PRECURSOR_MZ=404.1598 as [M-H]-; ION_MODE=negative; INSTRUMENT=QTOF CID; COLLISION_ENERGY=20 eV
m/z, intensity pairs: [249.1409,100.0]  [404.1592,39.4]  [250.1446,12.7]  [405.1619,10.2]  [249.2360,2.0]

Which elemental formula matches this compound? C21H22F3N3O2. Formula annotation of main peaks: 249.1409 C14H18FN2O-. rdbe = 11. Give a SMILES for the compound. O=C(Nc1ccc(F)c(F)c1)N1CCCC(CC(=O)NCc2ccc(F)cc2)C1.
